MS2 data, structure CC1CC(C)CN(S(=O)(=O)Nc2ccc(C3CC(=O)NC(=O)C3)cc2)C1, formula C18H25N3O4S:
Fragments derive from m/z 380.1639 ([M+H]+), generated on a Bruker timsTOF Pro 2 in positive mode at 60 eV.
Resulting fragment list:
105.070, 1.00 [C8H9+] / 117.058, 0.85 [C8H7N+] / 133.068, 0.80 / 115.055, 0.66 [C9H7+] / 130.066, 0.66 [C9H8N+] / 132.081, 0.60 [C9H10N+] / 98.097, 0.57 [C6H12N+] / 103.054, 0.54 [C8H7+] / 112.112, 0.43 [C7H14N+] / 146.060, 0.32 [C9H8NO+] / 107.060, 0.32 / 161.071, 0.31 [C9H9N2O+]
